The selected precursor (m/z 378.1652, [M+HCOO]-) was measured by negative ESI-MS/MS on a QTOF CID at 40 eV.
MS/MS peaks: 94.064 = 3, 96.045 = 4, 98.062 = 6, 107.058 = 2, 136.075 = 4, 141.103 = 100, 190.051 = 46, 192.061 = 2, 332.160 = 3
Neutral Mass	333.1689
Precursor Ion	C18H24N3O6-
Fragments	190.051 C10H8NO3-; 141.103 C7H13N2O-; 98.062 C5H8NO-
Formula	C17H23N3O4
Rdbe	8
Groups	amide; lactam; piperidine; furan
Name	1-{1-[(furan-2-yl)methyl]-5-oxopyrrolidine-3-carbonyl}-6-methylpiperidine-3-carboxamide
Smiles	C(=O)(C1CC(=O)N(Cc2ccco2)C1)N1CC(C(N)=O)CCC1C
